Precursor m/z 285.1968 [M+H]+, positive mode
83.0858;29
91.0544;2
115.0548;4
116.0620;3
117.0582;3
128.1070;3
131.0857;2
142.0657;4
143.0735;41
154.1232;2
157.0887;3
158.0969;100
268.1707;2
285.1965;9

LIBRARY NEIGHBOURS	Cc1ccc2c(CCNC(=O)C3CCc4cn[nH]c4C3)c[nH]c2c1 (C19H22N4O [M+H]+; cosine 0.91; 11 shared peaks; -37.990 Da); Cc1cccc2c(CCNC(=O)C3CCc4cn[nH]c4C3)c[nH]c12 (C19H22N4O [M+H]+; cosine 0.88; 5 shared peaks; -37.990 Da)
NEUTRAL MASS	284.1889
CANDIDATE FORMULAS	C18H24N2O (+2.3 ppm), C8H22F2N8O (+3.7 ppm), C17H29ClO (-4.1 ppm), C13H24F4N2 (+6.9 ppm); 11 CHNOPSFCl formulas within 10 ppm
FORMULA	C18H24N2O
GROUPS	amide; benzene ring; indole
NAME	1-ethyl-N-[2-(4-methyl-1H-indol-3-yl)ethyl]cyclobutane-1-carboxamide
SMILES	CCC1(C(=O)NCCc2c[nH]c3cccc(C)c23)CCC1
INSTRUMENT	Bruker timsTOF Pro 2
COLLISION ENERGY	stepped 20/40/60 eV
CCS	165.4
